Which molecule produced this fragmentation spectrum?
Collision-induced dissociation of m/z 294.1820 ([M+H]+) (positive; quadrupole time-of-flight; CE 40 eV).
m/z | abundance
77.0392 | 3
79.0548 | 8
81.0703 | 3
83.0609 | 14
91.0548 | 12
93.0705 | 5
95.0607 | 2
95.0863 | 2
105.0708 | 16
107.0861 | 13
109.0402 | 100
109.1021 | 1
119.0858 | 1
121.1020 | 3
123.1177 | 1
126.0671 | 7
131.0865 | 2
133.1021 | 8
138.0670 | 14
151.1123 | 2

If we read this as [M+H]+, the neutral should be 294.1820 - 1.0073 = 293.1747 Da.
Neutral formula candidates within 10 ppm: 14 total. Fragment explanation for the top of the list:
C15H23N3O3 +2.7 ppm, 100%
C13H20FN7 -5.8 ppm, 44%
C9H24N7O2P +6.2 ppm, 33%
C8H20FN9O2 +7.9 ppm, 33%
C10H21F2N7O -9.7 ppm, 28%
C13H20FN7 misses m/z 138.0670; C15H23N3O3 gets it as C6H8N3O+.
The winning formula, C15H23N3O3, shows a +2.7 ppm deviation and RDBE 6.
Annotated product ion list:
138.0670 C6H8N3O+, loss of C9H16O2
133.1021 C10H13+, loss of C5H11N3O3
109.0402 C5H5N2O+, loss of C10H19NO2
107.0861 C8H11+, loss of C7H13N3O3
105.0708 C8H9+, loss of C7H15N3O3
91.0548 C7H7+, loss of C8H17N3O3
83.0609 C4H7N2+, loss of C11H17NO3
Give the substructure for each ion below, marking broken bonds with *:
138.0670 *CNC(=O)c1ccnn1C
109.0402 *C(=O)c1ccnn1C
83.0609 *c1ccnn1C
The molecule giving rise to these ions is Cn1nccc1C(=O)NCC1CCC2(CCOCC2)C1O (C15H23N3O3).
Similar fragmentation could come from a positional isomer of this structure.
